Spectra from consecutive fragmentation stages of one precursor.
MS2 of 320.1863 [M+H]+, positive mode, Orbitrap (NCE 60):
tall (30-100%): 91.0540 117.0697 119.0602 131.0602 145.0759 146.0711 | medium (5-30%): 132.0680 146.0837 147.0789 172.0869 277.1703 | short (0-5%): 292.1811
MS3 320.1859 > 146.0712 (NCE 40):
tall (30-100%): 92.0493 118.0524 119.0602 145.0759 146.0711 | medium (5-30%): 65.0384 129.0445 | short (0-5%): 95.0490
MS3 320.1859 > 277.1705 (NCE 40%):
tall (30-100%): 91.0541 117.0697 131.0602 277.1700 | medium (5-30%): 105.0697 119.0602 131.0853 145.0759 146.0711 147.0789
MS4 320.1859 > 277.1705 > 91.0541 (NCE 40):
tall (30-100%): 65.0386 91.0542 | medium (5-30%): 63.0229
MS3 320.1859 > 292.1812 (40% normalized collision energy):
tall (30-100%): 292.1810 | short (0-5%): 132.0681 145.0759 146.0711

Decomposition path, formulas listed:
C19H22N5+ -(HN3)-> C19H21N2+ -(C12H14N2)-> C7H7+
C19H22N5+ -(N2)-> C19H22N3+
formula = C19H21N5
smiles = c1ccc(CC2CCN(c3nnnn3-c3ccccc3)CC2)cc1
